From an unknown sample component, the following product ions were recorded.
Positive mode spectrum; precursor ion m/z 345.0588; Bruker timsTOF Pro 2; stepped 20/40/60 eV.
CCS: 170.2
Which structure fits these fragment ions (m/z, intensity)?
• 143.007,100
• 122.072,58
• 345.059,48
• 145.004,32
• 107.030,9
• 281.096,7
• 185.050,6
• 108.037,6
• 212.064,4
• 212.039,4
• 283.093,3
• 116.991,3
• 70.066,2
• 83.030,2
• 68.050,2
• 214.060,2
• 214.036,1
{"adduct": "[M+H]+", "neutral_mass": "344.0510", "precursor_ion": "C13H15ClFN4O2S+", "fragments": "143.007 C7H5ClF+; 108.037 C7H5F+; 107.030 C7H4F+", "formula": "C13H14ClFN4O2S", "rdbe": "8", "groups": "sulfonamide; benzene ring; aryl fluoride; aryl chloride", "smiles": "O=S(=O)(Cc1cc(Cl)ccc1F)NC1CCCn2ncnc21"}
